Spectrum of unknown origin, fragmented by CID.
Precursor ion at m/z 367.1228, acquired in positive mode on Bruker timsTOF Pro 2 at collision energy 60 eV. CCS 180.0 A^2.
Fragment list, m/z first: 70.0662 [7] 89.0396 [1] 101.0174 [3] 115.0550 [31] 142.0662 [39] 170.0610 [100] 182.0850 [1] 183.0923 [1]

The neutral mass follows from [M+H]+ as 367.1228 - 1.0073 = 366.1155 Da.
formula_candidates=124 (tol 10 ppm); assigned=C19H18N4O2S; error=+1.3 ppm; rdbe=13
Given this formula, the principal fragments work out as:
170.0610 C11H8NO+, loss of C8H11N3OS
142.0662 C10H8N+, loss of C9H11N3O2S
101.0174 C3H5N2S+, loss of C16H14N2O2
70.0662 C4H8N+, loss of C15H11N3O2S; pyrrolinium (proline/pyrrolidine immonium)
Correct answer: O=C(Nc1nccs1)C1CCCN1C(=O)Cc1cnc2ccccc2c1 with formula C19H18N4O2S
